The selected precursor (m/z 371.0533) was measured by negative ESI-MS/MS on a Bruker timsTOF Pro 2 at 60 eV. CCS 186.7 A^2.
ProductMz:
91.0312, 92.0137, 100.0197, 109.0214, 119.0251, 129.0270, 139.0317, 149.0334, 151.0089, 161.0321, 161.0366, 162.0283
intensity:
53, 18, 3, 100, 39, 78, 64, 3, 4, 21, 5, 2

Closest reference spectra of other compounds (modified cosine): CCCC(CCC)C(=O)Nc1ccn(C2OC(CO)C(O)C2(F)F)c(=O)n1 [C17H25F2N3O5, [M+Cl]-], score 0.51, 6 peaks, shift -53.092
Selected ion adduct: [M-H]-
Determine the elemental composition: C15H12ClF3N4O2
Inferred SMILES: OCCc1cn(Cc2nnc(-c3cccc(Cl)c3)o2)nc1C(F)(F)F
